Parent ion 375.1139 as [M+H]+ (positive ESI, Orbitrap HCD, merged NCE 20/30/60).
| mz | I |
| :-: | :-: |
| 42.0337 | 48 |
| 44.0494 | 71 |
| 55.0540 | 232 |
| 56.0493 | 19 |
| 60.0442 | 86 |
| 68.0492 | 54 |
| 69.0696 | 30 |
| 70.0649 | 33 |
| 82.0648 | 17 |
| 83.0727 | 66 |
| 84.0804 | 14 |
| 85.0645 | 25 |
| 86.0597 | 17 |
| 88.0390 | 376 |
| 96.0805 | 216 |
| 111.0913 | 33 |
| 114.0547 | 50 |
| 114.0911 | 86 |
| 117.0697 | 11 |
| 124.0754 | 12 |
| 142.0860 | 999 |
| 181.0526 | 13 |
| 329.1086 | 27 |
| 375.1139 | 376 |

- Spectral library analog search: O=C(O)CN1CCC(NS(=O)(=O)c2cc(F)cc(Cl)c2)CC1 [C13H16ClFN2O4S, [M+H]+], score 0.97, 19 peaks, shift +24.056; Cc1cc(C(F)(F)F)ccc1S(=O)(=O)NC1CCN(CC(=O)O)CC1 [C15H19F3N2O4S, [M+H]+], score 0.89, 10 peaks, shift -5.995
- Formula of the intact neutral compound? C16H23ClN2O4S
- Precursor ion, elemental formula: C16H24ClN2O4S+
- Can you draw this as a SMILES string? CC(C)c1ccc(Cl)c(S(=O)(=O)NC2CCN(CC(=O)O)CC2)c1
